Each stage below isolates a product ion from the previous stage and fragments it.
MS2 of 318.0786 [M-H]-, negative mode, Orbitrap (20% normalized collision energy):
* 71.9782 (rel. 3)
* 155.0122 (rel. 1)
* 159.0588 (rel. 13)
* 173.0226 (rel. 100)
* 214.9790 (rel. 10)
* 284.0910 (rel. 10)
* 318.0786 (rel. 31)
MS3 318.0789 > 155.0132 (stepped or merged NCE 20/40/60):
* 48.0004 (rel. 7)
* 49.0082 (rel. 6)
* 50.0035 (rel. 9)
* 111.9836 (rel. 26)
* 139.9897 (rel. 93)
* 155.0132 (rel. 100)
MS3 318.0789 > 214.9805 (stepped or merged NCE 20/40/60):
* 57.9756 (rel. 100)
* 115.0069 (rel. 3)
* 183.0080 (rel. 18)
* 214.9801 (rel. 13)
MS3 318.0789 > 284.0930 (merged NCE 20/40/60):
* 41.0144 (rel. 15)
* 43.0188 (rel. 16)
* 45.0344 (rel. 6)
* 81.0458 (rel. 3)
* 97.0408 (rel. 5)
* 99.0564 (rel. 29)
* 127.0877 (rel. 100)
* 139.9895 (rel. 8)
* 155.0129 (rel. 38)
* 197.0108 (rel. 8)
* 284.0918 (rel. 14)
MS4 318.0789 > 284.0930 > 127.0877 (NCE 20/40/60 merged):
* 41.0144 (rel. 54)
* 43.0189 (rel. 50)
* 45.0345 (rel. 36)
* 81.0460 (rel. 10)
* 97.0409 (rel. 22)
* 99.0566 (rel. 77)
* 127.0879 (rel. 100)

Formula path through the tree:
C11H17ClN5O2S- -(C6H13NO2S)-> C5H4ClN4-
C11H17ClN5O2S- -(C5H13NO)-> C6H4ClN4OS-
C11H17ClN5O2S- -(H2S)-> C11H15ClN5O2-
Formula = C11H18ClN5O2S
Smiles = CCOCCCNC(=S)NNC(=O)c1nn(C)cc1Cl
